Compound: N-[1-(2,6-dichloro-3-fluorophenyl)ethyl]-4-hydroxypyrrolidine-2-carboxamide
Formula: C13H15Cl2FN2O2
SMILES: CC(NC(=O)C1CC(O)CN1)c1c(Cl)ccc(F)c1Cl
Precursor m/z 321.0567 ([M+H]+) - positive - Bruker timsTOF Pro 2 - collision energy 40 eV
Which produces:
intense (over 30%):
86.0605; 190.9834
moderate (5 to 30%):
68.0502; 155.0066
faint (up to 5%):
170.9771
CCS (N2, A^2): 170.8
